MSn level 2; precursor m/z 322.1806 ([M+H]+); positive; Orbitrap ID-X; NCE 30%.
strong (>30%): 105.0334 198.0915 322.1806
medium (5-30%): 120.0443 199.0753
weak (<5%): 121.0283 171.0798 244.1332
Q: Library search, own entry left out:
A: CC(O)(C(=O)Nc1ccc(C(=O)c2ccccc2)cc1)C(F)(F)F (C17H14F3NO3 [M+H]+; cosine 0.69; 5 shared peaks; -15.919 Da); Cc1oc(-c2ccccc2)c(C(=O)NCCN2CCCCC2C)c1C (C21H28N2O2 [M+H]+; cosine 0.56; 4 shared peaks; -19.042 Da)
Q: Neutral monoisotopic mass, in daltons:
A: 321.1729
Q: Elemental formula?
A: C21H23NO2
Q: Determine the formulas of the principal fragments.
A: 244.1332 C15H18NO2+; 199.0753 C13H11O2+; 198.0915 C13H12NO+; 120.0443 C7H6NO+; 105.0334 C7H5O+
Q: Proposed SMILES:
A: O=C(CCC1CCCC1)Nc1ccc(C(=O)c2ccccc2)cc1
